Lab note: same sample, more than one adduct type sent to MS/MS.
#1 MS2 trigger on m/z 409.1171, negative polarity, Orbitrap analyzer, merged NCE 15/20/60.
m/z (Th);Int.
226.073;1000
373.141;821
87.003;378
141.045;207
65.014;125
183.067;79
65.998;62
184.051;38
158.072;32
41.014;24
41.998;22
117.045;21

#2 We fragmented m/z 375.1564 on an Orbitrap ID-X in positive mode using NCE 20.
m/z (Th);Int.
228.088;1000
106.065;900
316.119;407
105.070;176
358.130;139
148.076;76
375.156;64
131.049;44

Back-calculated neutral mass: 374.1477 from 409.1171 as [M+Cl]-, 374.1491 from 375.1564 as [M+H]+.
1. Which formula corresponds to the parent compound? C20H18N6O2
2. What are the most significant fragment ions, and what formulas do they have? from the [M+Cl]- precursor, 373.141 C20H17N6O2-; 226.073 C11H8N5O-; 183.067 C10H7N4-; 65.998 C3NO-; 65.014 C3HN2-
3. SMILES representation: c1ccccc1C(CC(N)=O)Nc1nc2c(cnn2-c2ccccc2)c(=O)[nH]1
